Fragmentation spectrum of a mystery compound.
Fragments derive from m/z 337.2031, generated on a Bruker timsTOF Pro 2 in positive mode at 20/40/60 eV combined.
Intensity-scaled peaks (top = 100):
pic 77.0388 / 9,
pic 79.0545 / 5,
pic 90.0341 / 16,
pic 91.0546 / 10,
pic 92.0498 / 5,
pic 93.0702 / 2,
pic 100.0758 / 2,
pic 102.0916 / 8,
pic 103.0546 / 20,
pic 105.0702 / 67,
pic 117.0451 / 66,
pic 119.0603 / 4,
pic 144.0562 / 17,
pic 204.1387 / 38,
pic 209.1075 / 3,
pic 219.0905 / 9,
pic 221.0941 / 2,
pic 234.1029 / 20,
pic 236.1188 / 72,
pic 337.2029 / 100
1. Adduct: [M+H]+
2. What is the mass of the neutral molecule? 336.1950
3. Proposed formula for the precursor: C20H25N4O+
4. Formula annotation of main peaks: 236.1188 C15H14N3+, 234.1029 C15H12N3+, 204.1387 C13H18NO+, 144.0562 C8H6N3+, 117.0451 C7H5N2+, 105.0702 C8H9+, 103.0546 C8H7+, 90.0341 C6H4N+
5. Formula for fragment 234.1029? C15H12N3+
6. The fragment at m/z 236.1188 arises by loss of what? C5H11NO
7. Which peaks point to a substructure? 91.0546 = benzyl/tropylium; 77.0388 = phenyl
8. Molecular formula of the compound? C20H24N4O
9. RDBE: 11
10. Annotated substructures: alcohol; tertiary amine; aniline nitrogen; nitrile; benzene ring; pyridine; pyrrolidine
11. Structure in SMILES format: Cc1ccc(C#N)c(NCc2ccccc2CN2CCCC2CO)n1
12. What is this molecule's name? 2-{[(2-{[2-(hydroxymethyl)pyrrolidin-1-yl]methyl}phenyl)methyl]amino}-6-methylpyridine-3-carbonitrile
